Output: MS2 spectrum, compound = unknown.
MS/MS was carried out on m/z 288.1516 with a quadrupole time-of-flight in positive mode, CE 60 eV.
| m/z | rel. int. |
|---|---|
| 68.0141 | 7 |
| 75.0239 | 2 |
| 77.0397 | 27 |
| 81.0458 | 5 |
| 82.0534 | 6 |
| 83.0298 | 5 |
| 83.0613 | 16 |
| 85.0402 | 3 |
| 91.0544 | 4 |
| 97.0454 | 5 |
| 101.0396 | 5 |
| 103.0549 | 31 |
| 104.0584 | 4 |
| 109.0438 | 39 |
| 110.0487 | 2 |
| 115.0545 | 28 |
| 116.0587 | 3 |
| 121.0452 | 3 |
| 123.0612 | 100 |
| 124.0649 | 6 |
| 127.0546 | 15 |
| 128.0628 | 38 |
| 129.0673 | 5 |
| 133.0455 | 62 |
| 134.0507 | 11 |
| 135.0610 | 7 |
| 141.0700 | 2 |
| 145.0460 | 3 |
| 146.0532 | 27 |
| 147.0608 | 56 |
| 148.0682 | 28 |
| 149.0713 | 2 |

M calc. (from [M+H]+): 288.1516 - 1.0073 = 287.1443 Da
formula_candidates=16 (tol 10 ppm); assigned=C16H18FN3O; error=+3.2 ppm; rdbe=9
Annotated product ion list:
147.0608 C10H8F+, loss of C6H11N3O
133.0455 C9H6F+, loss of C7H13N3O
123.0612 C8H8F+, loss of C8H11N3O
115.0545 C9H7+, loss of C7H12FN3O
109.0438 C7H6F+, loss of C9H13N3O; fluorobenzyl
Spectrum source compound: Cc1cc(C(NC(=O)c2cn[nH]c2C)C2CC2)ccc1F, C16H18FN3O.
